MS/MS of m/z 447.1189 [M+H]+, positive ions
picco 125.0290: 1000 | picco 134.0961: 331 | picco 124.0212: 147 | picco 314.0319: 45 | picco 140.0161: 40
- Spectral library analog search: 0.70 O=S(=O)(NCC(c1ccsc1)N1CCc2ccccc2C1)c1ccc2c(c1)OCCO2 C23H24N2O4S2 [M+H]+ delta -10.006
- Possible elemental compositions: C17H23F4O7P (-0.3 ppm), C12H27ClF3N4O4PS (-3.4 ppm), C22H23FN2O3S2 (-4.0 ppm); 162 CHNOPSFCl formulas within 5 ppm
- Assigned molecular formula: C22H23FN2O3S2
- Annotate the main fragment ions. 314.0319 C13H13FNO3S2+, 140.0161 C6H6NOS+, 134.0961 C9H12N+, 125.0290 C6H7NS+, 124.0212 C6H6NS+
- Notes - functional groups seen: methoxy, tertiary amine, sulfonamide, benzene ring, thiophene, aryl fluoride
- Suggested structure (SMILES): COc1ccc(F)cc1S(=O)(=O)NCC(c1cccs1)N1CCc2ccccc2C1
- Which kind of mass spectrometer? Orbitrap ID-X
- Which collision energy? NCE 30
